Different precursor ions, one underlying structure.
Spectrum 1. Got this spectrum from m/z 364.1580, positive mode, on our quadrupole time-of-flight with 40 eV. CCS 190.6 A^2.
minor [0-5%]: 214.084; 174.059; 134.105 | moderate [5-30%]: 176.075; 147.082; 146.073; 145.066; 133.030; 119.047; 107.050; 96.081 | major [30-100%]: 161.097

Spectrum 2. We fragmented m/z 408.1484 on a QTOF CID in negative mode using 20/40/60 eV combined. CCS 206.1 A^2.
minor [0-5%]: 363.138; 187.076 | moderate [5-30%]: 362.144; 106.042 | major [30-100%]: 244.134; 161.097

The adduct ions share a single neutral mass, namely 363.1507 from 364.1580 as [M+H]+, 363.1502 from 408.1484 as [M+HCOO]-.
formula: C19H25NO4S
fragments: from the [M+H]+ precursor, 176.075 C7H14NO2S+, 161.097 C11H13O+, 146.073 C10H10O+, 133.030 C8H5O2+, 107.050 C7H7O+
smiles: C=CCN(C(=O)C1CC(C)(C)Oc2ccccc21)C1CCS(=O)(=O)C1
name: N-(1,1-dioxo-1lambda6-thiolan-3-yl)-2,2-dimethyl-N-(prop-2-en-1-yl)-3,4-dihydro-2H-1-benzopyran-4-carboxamide
